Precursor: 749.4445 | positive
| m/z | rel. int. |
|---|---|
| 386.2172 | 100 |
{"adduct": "[2M+Na]+", "formula": "C18H29N5O3", "precursor_ion": "C36H58N10NaO6+", "fragments": "386.2172 C18H29N5NaO3+", "instrument": "Bruker timsTOF Pro 2", "collision_energy": "20/40/60 eV combined", "ccs": "274.8"}
